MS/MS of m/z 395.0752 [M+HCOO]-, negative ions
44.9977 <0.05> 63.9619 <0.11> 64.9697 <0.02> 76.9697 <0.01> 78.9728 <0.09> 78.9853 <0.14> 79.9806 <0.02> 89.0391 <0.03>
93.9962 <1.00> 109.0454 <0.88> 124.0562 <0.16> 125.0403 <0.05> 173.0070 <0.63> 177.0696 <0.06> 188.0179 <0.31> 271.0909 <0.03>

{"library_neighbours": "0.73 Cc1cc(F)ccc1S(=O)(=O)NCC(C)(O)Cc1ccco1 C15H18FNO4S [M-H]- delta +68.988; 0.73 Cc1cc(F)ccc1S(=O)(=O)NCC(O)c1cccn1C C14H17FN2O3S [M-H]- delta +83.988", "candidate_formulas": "C13H19FN2O4S2 (-0.1 ppm), C10H24Cl2N4OS2 (+0.4 ppm), C18H13F3O4 (+1.2 ppm), C17H6N10 (-2.0 ppm); 62 CHNOPSFCl formulas within 5 ppm", "formula": "C13H19FN2O4S2", "precursor_ion": "C14H20FN2O6S2-", "fragments": "271.0909 C12H16FN2O2S-, 177.0696 C6H13N2O2S-, 109.0454 C7H6F-, 93.9962 CH4NO2S-, 78.9853 CH3O2S-, 78.9728 HNO2S-, 63.9619 O2S-", "smiles": "Cc1ccc(S(=O)(=O)N2CCCC(NS(C)(=O)=O)C2)cc1F", "instrument": "Orbitrap ID-X", "collision_energy": "NCE 60%"}
